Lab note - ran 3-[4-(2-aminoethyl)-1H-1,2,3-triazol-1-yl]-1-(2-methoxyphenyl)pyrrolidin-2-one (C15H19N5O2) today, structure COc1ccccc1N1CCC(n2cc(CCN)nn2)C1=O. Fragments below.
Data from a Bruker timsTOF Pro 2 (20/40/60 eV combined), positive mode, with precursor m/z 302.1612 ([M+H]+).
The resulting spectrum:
Product m/z:
111.0921 120.0446 121.0524 123.0922 136.0763 151.0871 245.1290 302.1619
Relative:
53 62 51 21 100 36 35 34
assignment:
- [C7H6NO+] [C5H5N4+] - [C8H10NO+] - - [C15H20N5O2+]
Ion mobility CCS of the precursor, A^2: 175.0
